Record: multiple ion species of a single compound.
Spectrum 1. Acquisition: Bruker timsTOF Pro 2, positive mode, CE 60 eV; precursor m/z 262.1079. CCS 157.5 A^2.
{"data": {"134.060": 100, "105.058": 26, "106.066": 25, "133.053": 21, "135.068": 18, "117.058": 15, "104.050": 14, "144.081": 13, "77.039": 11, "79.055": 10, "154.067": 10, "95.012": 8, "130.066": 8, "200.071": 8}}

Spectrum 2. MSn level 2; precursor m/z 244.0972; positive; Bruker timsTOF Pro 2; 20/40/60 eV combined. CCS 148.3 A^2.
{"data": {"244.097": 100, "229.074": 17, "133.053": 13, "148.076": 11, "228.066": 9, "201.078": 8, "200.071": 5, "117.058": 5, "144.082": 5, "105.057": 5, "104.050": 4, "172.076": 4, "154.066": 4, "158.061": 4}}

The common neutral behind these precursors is 261.1006 from 262.1079 as [M+H]+; 261.1005 from 244.0972 as [M+H-H2O]+.
- Provide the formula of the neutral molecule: C14H15NO4
- MS2 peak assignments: from the [M+H-H2O]+ precursor, 229.074 C13H11NO3+, 228.066 C13H10NO3+, 201.078 C12H11NO2+, 148.076 C9H10NO+, 133.053 C8H7NO+
- 2D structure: COc1ccc2c(c1)CCN2C(=O)C1(C(=O)O)CC1
